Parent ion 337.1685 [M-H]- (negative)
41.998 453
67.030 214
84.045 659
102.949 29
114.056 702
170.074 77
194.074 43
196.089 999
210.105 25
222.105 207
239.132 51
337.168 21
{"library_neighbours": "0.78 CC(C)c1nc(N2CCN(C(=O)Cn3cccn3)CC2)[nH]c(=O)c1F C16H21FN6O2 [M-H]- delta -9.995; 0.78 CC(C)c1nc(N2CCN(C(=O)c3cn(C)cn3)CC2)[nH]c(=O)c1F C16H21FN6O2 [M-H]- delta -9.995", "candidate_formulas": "C9H23FN10OS (-1.0 ppm), C16H23FN4O3 (+1.1 ppm), C12H22N10S (+2.4 ppm), C14H28FN2O4P (-3.8 ppm), C10H24FN8O2P (+4.1 ppm); 17 CHNOPSFCl formulas within 5 ppm", "formula": "C16H23FN4O3", "precursor_ion": "C16H22FN4O3-", "smiles": "c1(=O)[nH]c(N2CCN(C(=O)C3CCOC3)CC2)nc(C(C)C)c1F", "instrument": "Orbitrap ID-X", "collision_energy": "NCE 60%"}
